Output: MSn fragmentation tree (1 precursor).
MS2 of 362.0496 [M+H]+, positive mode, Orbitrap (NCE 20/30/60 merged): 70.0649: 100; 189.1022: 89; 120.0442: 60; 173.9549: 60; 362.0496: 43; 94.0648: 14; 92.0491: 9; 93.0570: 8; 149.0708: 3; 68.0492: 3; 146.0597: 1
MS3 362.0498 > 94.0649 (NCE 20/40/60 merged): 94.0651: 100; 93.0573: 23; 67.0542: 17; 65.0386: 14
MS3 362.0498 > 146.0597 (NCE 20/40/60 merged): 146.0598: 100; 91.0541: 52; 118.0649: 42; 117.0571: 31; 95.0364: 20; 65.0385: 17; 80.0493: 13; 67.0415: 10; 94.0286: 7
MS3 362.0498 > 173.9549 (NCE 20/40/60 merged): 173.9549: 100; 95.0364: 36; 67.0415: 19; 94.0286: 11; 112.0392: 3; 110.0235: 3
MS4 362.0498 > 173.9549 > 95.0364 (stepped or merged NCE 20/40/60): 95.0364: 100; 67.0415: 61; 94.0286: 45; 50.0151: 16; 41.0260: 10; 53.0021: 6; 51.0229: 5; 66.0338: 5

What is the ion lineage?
C16H17BrN3O2+ -(C10H9BrN2O2)-> C6H8N+
C16H17BrN3O2+ -(C7H9BrN2O)-> C9H8NO+
C16H17BrN3O2+ -(C11H12N2O)-> C5H5BrNO+ -(Br)-> C5H5NO+
Which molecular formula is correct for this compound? C16H16BrN3O2
Canonical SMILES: O=C(Cc1cccnc1)N1CCC(Oc2ccncc2Br)C1
